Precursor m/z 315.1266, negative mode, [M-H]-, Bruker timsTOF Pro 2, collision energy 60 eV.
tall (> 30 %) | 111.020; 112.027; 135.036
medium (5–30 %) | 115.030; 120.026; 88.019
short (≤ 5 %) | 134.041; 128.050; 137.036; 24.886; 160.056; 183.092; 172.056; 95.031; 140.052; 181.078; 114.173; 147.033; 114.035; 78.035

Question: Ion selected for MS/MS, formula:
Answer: C16H16FN4O2-
Question: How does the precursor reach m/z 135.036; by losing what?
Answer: C9H12N2O2
Question: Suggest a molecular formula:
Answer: C16H17FN4O2
Question: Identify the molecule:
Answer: 2-fluoro-6-[4-(4-methyl-2,5-dioxoimidazolidin-4-yl)piperidin-1-yl]benzonitrile
Question: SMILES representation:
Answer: CC1(C2CCN(c3cccc(F)c3C#N)CC2)NC(=O)NC1=O
